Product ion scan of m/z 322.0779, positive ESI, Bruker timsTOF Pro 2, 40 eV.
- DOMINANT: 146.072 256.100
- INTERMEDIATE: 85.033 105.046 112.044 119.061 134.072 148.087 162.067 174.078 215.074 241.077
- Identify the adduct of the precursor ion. [M+H]+
- How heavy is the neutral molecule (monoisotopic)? 321.0696
- Which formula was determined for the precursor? C13H13FN5O2S+
- Which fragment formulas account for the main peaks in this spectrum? 148.087 C8H10N3+
- How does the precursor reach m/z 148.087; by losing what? C5H3FN2O2S
- Suggest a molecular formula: C13H12FN5O2S
- Which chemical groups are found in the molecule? aniline nitrogen, sulfonamide, pyridine, pyrazole, aryl fluoride
- What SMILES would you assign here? Cc1nn(C)c2ncc(S(=O)(=O)Nc3ccc(F)cn3)cc12
